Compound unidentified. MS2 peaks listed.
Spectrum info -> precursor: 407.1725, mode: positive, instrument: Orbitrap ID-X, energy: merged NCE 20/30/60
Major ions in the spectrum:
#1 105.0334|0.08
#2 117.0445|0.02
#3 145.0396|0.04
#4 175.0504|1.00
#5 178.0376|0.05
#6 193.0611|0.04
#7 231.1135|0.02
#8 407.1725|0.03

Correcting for [M+H]+, the parent compound comes out at 407.1725 - 1.0073 = 406.1652 Da.
Considering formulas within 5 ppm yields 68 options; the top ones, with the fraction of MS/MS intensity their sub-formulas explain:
C19H23FN4O5 -0.1 ppm, 100%
C15H22N10O2S +1.1 ppm, 100%
C20H27N2O5P -1.3 ppm, 100%
C22H22N4O4 +2.8 ppm, 100%
Fragment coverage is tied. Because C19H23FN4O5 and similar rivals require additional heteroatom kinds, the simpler C22H22N4O4 is chosen (+2.8 ppm; RDBE 14).
Interpretation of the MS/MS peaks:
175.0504 C9H7N2O2+, loss of C13H16N2O2
145.0396 C8H5N2O+, loss of C14H18N2O3
105.0334 C7H5O+, loss of C15H18N4O3; benzoyl
The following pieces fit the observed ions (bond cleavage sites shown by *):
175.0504 *C(=O)c1c[nH]c2nccc(OC)c12
145.0396 *c1c[nH]c2nccc(OC)c12
105.0334 *C(=O)c1ccccc1
Answer: C22H22N4O4, COc1ccnc2[nH]cc(C(=O)C(=O)N3CCN(C(=O)c4ccccc4)CC3C)c12
